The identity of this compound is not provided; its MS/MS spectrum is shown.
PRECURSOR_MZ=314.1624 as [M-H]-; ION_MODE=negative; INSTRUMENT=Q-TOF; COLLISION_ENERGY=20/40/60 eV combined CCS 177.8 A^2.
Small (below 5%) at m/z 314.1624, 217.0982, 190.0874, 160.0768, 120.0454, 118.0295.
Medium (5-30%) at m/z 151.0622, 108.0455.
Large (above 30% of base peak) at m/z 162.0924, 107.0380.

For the [M-H]- case the neutral comes to 314.1624 + 1.0073 = 315.1697 Da.
Taking C16H21N5O2 from the 23 candidates at 10 ppm (+0.5 ppm error, RDBE 9).
Fragment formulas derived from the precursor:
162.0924 C10H12NO-, loss of C6H8N4O
151.0622 C6H7N4O-, loss of C10H13NO
108.0455 C6H6NO-, loss of C10H14N4O
107.0380 C4H3N4-, loss of C12H17NO2
Bond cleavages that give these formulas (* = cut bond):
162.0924 *N1CC(CC)Oc2ccccc21
151.0622 *C(=O)Cn1nnnc1C(C)C
Output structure CCC1CN(C(=O)Cn2nnnc2C(C)C)c2ccccc2O1, formula C16H21N5O2.
